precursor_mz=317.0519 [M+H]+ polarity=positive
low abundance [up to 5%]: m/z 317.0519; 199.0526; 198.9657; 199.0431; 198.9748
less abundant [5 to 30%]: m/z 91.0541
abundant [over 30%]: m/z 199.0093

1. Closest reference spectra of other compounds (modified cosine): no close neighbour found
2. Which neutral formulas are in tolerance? C7H13ClF4N2O5 (-0.9 ppm), C16H13ClN2OS (+2.9 ppm), C7H9F4N6O2P (-4.6 ppm); 41 CHNOPSFCl formulas within 5 ppm
3. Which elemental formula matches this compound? C16H13ClN2OS
4. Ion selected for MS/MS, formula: C16H14ClN2OS+
5. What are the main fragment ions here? 199.0093 C8H8ClN2S+, 91.0541 C7H7+
6. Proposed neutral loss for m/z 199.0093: C8H6O
7. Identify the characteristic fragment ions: 91.0541 = benzyl/tropylium
8. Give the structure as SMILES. Cc1cc2sc(NC(=O)Cc3ccccc3)nc2cc1Cl
9. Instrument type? Orbitrap ID-X
10. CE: NCE 30
